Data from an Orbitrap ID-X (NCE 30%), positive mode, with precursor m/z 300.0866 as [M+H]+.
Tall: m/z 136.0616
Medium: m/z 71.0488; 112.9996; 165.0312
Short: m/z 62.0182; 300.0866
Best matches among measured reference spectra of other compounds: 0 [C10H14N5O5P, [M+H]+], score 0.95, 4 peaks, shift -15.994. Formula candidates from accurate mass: C7H15F2N7S2 (-1.7 ppm), C11H16F3NO3S (-3.3 ppm), C10H14N5O4P (+3.3 ppm), C9H10F5N5O (-4.1 ppm), C11H22ClNO2S2 (+4.3 ppm); 24 CHNOPSFCl formulas within 5 ppm. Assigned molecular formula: C10H14N5O4P. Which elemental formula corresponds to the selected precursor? C10H15N5O4P+. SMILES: n1c(N)ncc2ncn(CC3(OCP(=O)(O)O)CC3)c12. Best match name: Besifovir.
